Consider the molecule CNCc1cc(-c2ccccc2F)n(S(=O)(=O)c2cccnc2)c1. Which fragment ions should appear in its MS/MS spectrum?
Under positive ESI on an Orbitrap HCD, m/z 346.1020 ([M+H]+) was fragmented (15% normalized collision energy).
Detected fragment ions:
173.0638 130
188.0508 21
315.0600 999
